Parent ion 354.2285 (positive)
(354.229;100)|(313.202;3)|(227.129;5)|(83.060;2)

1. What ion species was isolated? [M+H]+
2. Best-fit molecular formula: C20H27N5O
3. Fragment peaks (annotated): 227.129 C13H15N4+
4. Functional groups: amide, tertiary amine, benzene ring, piperidine
5. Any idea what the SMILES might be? CC1CCCCN1C(=O)CN1CCn2c(Cc3ccccc3)nnc2C1
6. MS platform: Orbitrap ID-X
7. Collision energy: NCE 20
